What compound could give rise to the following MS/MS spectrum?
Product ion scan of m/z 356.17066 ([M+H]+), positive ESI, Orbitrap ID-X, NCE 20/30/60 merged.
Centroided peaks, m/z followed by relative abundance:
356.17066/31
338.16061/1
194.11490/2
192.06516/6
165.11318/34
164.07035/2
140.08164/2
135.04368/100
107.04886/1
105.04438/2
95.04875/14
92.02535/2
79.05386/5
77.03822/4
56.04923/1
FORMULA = C18H21N5O3
GROUPS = amide; methoxy; benzene ring
SMILES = COc1ccccc1C(=O)NCC(=O)N1CCn2c(nnc2C2CC2)C1
